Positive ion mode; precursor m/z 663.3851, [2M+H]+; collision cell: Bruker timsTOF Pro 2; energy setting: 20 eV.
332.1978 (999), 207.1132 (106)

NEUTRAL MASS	331.1896
FORMULA	C18H25N3O3
SMILES	O=C(NCC1CCCC1)N1CCN(C(=O)c2cccc(O)c2)CC1
